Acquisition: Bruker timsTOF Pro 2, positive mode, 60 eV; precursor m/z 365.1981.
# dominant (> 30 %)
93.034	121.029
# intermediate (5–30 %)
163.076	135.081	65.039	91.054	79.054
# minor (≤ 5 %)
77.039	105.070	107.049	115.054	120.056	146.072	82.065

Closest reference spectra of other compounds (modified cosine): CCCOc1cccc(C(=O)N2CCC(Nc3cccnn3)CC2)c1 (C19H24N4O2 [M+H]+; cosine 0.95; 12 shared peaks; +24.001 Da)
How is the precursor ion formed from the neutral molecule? [M+H]+
Formula: C21H24N4O2
Major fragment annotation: 163.076 C10H11O2+, 135.081 C9H11O+, 121.029 C7H5O2+, 93.034 C6H5O+, 65.039 C5H5+
Name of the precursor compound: 1-(3-propoxybenzoyl)-4-{[1,2,4]triazolo[4,3-a]pyridin-3-yl}piperidine
Canonical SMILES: CCCOc1cccc(C(=O)N2CCC(c3nnc4ccccn34)CC2)c1
